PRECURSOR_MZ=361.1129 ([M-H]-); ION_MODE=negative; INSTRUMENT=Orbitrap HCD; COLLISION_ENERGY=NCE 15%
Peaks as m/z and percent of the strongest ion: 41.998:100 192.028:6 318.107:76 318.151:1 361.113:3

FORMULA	C17H19FN4O2S
FRAGMENTS	318.107 C16H17FN3OS-; 192.028 C10H7FNS-; 41.998 CNO-
SMILES	O=C(NC1CCCNC1)c1sc(-c2cccc(F)c2)cc1NC(N)=O
